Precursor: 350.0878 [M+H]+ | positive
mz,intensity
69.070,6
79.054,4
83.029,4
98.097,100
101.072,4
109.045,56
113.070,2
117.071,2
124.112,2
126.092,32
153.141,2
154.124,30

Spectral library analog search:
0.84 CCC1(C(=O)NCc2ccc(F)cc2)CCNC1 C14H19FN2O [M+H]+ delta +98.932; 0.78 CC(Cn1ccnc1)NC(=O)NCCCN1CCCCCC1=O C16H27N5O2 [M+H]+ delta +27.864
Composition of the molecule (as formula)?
C14H17F2NO5S
Determine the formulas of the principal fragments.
83.029 C5H4F+; 79.054 C6H7+; 69.070 C5H9+
What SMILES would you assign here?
COCc1cc(C(=O)O)cc(S(=O)(=O)NC2(C)CC(F)(F)C2)c1
Instrument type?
Bruker timsTOF Pro 2
Collision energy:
60 eV
Collision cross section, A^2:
188.3
